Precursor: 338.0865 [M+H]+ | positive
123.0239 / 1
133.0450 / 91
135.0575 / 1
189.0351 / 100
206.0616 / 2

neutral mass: 337.0784
formula: C16H16FNO4S
fragments: 189.0351 C11H6FO2+; 133.0450 C9H6F+
rdbe: 9
smiles: CC1(NC(=O)c2ccc(-c3ccc(F)cc3)o2)CCS(=O)(=O)C1
instrument: Bruker timsTOF Pro 2
collision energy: 40 eV
ccs: 178.0
